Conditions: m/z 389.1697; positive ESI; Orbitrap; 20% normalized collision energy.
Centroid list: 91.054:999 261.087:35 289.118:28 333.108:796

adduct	[M+H]+
neutral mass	388.1634
fragments	333.108 C16H17N2O6+; 261.087 C13H13N2O4+; 91.054 C7H7+
neutral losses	C4H8 (butene) to 333.108
formula	C20H24N2O6
groups	ester, carbamate, benzene ring, pyridine
smiles	CCOC(=O)c1c(OCc2ccccc2)c(=O)ccn1NC(=O)OC(C)(C)C
